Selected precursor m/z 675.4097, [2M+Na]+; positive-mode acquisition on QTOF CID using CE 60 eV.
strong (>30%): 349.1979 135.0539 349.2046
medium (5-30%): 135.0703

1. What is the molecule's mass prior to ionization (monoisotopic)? 326.2107
2. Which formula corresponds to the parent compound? C19H26N4O
3. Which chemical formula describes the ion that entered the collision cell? C38H52N8NaO2+
4. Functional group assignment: lactam; tertiary amine; benzene ring; pyrazole
5. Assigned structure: CC(C)n1ccc(CN2CCCNC(=O)C2Cc2ccccc2)n1
